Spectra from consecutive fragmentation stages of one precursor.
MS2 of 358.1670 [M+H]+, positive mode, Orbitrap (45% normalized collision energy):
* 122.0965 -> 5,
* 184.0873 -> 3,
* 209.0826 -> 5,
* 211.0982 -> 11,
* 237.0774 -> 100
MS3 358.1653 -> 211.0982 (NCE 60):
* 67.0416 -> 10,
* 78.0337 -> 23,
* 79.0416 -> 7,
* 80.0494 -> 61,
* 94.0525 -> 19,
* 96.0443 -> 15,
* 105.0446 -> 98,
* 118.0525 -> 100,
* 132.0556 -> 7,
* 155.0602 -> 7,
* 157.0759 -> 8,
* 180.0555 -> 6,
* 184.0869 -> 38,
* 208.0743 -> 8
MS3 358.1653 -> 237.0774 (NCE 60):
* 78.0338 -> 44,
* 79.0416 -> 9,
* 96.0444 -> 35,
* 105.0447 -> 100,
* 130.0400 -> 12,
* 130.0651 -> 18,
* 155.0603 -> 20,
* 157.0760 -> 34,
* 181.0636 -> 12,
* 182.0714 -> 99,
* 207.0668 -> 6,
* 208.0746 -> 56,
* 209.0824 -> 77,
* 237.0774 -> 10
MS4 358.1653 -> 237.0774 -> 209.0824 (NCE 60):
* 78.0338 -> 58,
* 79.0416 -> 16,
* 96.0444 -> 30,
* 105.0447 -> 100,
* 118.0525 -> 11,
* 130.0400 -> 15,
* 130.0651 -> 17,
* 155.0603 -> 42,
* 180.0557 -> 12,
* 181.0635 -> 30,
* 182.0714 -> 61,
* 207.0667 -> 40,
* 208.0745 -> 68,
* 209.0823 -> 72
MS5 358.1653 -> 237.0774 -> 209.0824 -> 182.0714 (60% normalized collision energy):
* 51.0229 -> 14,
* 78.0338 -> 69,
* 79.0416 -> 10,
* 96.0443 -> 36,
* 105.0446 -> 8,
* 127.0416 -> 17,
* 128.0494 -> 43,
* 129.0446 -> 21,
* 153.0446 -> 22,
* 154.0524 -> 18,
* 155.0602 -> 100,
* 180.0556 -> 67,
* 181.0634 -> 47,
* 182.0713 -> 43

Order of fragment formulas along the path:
C21H20N5O+ -(C9H9NO)-> C12H11N4+
C21H20N5O+ -(C8H11N)-> C13H9N4O+ -(CO)-> C12H9N4+ -(CHN)-> C11H8N3+
1. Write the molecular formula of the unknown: C21H19N5O
2. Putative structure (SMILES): Cc1ccc(NC(=O)Nc2c(-c3ccncc3)nc3ccccn23)cc1C
3. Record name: 1-(3,4-DIMETHYLPHENYL)-3-[2-(PYRIDIN-4-YL)IMIDAZO[1,2-A]PYRIDIN-3-YL]UREA
